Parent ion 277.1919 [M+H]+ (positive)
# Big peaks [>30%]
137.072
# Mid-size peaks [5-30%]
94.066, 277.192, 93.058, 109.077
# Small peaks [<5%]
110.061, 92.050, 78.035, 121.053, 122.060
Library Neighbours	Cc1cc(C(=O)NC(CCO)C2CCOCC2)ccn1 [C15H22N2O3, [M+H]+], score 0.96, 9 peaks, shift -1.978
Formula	C16H24N2O2
Groups	amide; alcohol; pyridine
Name	N-(1-cyclohexyl-3-hydroxypropyl)-2-methylpyridine-4-carboxamide
Smiles	Cc1cc(C(=O)NC(CCO)C2CCCCC2)ccn1
Instrument	Bruker timsTOF Pro 2
Collision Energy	40 eV
Ccs	176.6
